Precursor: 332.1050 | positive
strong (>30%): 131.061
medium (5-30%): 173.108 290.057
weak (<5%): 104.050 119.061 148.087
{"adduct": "[M+H]+", "neutral_mass": "331.0966", "formula": "C14H16F3N3OS", "fragments": "290.057 C11H11F3N3OS+, 173.108 C11H13N2+, 148.087 C8H10N3+, 131.061 C8H7N2+", "smiles": "CC(C)n1c(CNC(=O)CSC(F)(F)F)nc2ccccc21", "name": "N-{[1-(propan-2-yl)-1H-1,3-benzodiazol-2-yl]methyl}-2-[(trifluoromethyl)sulfanyl]acetamide", "instrument": "Bruker timsTOF Pro 2", "collision_energy": "40 eV", "ccs": "169.1"}
